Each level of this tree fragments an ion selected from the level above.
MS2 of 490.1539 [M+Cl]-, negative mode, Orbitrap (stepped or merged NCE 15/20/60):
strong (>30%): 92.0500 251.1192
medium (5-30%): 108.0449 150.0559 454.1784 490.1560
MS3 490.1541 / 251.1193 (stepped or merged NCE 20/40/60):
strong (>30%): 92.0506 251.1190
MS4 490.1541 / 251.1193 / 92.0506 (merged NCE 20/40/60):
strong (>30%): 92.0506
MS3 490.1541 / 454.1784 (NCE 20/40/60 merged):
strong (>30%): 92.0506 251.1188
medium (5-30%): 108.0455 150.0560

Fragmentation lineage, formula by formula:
C27H25ClN3O4-, minus C11H10ClNO3 gives C16H15N2O-, minus C10H9NO gives C6H6N-
C27H25ClN3O4-, minus ClH gives C27H24N3O4-
Which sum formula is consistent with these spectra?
C27H25N3O4
2D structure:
CC(=O)N1CC(C(=O)N2c3ccccc3CCC2C(=O)Nc2ccccc2)Oc2ccccc21
